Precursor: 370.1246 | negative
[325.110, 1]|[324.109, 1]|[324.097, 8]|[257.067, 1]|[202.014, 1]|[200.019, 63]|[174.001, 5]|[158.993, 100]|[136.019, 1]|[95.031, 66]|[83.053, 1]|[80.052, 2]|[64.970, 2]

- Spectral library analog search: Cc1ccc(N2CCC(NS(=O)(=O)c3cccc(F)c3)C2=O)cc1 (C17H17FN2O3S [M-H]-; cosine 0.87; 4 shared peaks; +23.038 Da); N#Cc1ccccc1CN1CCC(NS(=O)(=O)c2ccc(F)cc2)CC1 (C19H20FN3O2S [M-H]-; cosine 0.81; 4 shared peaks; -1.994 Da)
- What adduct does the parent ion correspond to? [M-H]-
- Which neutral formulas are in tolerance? C18H26ClNO3S (-0.9 ppm), C16H22FN3O4S (+1.0 ppm), C17H23FNO5P (+5.6 ppm), C14H25ClF2N3O2P (-6.0 ppm), C12H24ClFN5O3P (+7.9 ppm); 94 CHNOPSFCl formulas within 10 ppm
- Assigned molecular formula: C16H22FN3O4S
- Determine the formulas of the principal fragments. 200.019 C8H7FNO2S-; 158.993 C6H4FO2S-; 95.031 C6H4F-
- Structure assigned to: N-ethyl-2-{[1-(4-fluorobenzenesulfonyl)pyrrolidin-2-yl]formamido}-N-methylacetamide
- Connectivity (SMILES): CCN(C)C(=O)CNC(=O)C1CCCN1S(=O)(=O)c1ccc(F)cc1
- Instrument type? Bruker timsTOF Pro 2
- Collision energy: 40 eV
- Collision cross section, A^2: 180.1
